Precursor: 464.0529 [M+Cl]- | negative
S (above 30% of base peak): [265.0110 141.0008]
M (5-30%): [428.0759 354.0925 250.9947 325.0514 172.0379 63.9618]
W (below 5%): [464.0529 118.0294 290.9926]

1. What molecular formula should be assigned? C20H19N3O4S2
2. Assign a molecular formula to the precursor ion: C20H19ClN3O4S2-
3. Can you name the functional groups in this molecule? amide; sulfone; thioether; benzene ring
4. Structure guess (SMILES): CCOc1ccc(NC(=O)CSc2ccc(S(=O)(=O)c3ccccc3)nn2)cc1
5. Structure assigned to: 2-{[6-(BENZENESULFONYL)PYRIDAZIN-3-YL]SULFANYL}-N-(4-ETHOXYPHENYL)ACETAMIDE
6. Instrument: Orbitrap ID-X
7. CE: NCE 15/20/60 merged
